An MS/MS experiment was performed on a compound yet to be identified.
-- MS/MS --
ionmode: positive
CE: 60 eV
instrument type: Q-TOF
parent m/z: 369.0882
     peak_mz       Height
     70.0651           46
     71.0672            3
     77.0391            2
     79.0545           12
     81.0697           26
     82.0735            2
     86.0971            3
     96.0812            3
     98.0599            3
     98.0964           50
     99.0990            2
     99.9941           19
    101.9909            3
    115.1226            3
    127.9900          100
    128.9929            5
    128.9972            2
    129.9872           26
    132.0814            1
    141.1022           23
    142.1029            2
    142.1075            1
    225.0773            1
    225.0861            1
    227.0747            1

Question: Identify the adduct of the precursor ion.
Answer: [M+H]+
Question: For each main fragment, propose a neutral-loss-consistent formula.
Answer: 141.1022 C7H13N2O+; 127.9900 C5H3ClNO+; 98.0964 C6H12N+; 81.0697 C6H9+; 70.0651 C4H8N+
Question: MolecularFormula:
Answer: C16H18Cl2N4O2
Question: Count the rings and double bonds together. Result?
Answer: 9
Question: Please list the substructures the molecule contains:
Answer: amide, pyrrolidine, aryl chloride
Question: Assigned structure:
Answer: O=C(NCCC1CCCN1C(=O)c1cc(Cl)c[nH]1)c1cc(Cl)c[nH]1
Question: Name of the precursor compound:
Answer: 4-chloro-N-{2-[1-(4-chloro-1H-pyrrole-2-carbonyl)pyrrolidin-2-yl]ethyl}-1H-pyrrole-2-carboxamide
